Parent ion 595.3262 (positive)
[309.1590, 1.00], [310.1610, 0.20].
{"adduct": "[2M+Na]+", "formula": "C17H22N2O2", "instrument": "Bruker timsTOF Pro 2", "collision_energy": "40 eV", "ccs": "240.5"}
